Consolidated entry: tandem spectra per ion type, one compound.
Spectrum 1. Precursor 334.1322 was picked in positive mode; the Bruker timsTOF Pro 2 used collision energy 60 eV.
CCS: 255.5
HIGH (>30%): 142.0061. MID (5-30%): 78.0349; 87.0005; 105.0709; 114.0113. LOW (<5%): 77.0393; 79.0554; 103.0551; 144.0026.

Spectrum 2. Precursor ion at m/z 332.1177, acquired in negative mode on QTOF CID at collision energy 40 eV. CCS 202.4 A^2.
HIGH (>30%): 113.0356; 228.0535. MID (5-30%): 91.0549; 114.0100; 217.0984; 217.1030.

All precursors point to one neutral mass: 333.1249 from 334.1322 as [M+H]+; 333.1250 from 332.1177 as [M-H]-.
Elemental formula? C17H20ClN3O2
Which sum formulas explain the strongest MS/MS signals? from the [M-H]- precursor, 228.0535 C9H11ClN3O2-; 217.0984 C12H13N2O2-; 114.0100 C5H5ClN-; 113.0356 C4H5N2O2-; 91.0549 C7H7-
Q: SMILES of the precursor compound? CC(NC(=O)c1cc(Cl)cn1C)C(=O)NCCc1ccccc1
So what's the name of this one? (2S)-2-[(4-chloro-1-methyl-1H-pyrrol-2-yl)formamido]-N-(2-phenylethyl)propanamide
